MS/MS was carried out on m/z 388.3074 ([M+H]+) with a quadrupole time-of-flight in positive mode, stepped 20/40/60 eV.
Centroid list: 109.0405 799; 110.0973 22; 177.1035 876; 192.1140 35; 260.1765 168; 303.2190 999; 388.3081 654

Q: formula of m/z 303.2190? C17H27N4O+. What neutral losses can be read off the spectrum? C5H11N (piperidine) to 303.2190. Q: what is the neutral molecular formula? C22H37N5O. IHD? 7. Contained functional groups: amide, tertiary amine, piperidine, pyrazole. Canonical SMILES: Cc1c(C(=O)NCC2(N3CCCCC3)CCN(C)CC2)cnn1C1CCCC1.
